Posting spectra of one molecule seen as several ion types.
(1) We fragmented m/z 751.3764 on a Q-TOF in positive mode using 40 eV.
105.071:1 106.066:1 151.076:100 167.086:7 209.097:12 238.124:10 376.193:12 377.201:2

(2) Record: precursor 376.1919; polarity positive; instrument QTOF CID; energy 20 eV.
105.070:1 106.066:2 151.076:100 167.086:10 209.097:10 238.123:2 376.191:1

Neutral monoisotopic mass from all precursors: 375.1846 from 751.3764 as [2M+H]+, 375.1846 from 376.1919 as [M+H]+.
Formula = C24H25NO3
Fragments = from the [2M+H]+ precursor, 376.193 C24H26NO3+, 238.124 C16H16NO+, 209.097 C15H13O+, 167.086 C13H11+, 151.076 C9H11O2+
Name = N-[(3,4-dimethoxyphenyl)methyl]-3,3-diphenylpropanamide
Smiles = c1ccccc1C(CC(=O)NCc1ccc(OC)c(OC)c1)c1ccccc1
